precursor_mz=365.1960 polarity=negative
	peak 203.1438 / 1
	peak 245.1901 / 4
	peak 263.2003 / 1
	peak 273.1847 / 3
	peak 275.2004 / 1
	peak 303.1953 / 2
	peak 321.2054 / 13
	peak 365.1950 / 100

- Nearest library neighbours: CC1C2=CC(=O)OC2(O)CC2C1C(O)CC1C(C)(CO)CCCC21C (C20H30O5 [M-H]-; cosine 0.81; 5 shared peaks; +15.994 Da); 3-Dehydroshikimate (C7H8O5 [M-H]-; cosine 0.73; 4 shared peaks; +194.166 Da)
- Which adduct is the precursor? [M-H]-
- Mass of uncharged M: 366.2042
- Possible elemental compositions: C14H31N4O5P (+0.2 ppm), C13H27FN6O5 (+1.6 ppm), C20H30O6 (-2.6 ppm), C16H27ClN8 (-3.9 ppm); 19 CHNOPSFCl formulas within 5 ppm
- Which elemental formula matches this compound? C20H30O6
- Give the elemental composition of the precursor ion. C20H29O6-
- Main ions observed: 321.2054 C19H29O4-, 245.1901 C17H25O-
- Loss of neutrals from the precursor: CO2 (carbon dioxide) to 321.2054
- Compound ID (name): challenge-230
- Candidate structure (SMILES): CC1CCC2(C)C(CC(O)C(O)C23CO3)C1(C)CCC1=CC(O)OC1=O
- MS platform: Orbitrap ID-X
- CE: NCE 20
